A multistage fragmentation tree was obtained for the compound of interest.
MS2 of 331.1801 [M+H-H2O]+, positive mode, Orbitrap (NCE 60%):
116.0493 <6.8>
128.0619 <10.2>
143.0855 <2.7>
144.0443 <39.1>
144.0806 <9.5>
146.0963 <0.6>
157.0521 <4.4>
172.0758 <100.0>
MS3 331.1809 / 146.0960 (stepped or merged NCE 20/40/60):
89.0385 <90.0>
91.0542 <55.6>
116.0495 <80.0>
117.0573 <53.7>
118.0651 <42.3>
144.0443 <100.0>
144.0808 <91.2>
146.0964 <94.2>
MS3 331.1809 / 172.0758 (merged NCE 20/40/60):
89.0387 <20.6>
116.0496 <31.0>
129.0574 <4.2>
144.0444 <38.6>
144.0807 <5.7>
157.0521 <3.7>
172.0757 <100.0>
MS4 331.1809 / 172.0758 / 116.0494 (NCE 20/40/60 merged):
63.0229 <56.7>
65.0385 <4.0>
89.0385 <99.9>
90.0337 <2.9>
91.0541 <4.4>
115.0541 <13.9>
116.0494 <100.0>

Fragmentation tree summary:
C22H23N2O+, minus C12H11NO gives C10H12N+
C22H23N2O+, minus C11H13N gives C11H10NO+, minus C3H4O gives C8H6N+
1. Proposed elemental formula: C22H24N2O2
2. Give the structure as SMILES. CCn1cc(C(=O)NCC2(C(O)c3ccccc3)CC2)c2ccccc21
